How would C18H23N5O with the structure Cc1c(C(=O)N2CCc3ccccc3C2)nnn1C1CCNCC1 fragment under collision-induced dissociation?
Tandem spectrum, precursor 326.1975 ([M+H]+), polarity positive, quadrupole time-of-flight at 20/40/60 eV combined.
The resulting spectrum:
Major (above 30% of base peak): 82.0662, 84.0821, 132.0816, 167.1186, 243.1246, 326.1980. Moderate (5-30%): 84.0459, 136.0766, 138.0920, 165.1031, 215.1184, 298.1919.
Collision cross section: 192.4
